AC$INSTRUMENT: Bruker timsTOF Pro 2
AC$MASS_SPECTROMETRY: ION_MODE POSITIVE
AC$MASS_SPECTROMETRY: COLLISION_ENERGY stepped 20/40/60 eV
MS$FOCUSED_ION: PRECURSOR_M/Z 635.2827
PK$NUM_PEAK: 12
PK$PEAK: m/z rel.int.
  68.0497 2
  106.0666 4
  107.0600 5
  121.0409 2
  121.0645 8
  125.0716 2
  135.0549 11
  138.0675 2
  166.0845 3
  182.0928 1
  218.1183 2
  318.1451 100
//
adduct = [2M+H]+
neutral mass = 317.1376
formula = C16H19N3O4
rdbe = 9
smiles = Cc1ccc(OCC(=O)NC2COCC2Oc2cn[nH]c2)cc1
name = 2-(4-methylphenoxy)-N-[(3S,4S)-4-(1H-pyrazol-4-yloxy)oxolan-3-yl]acetamide
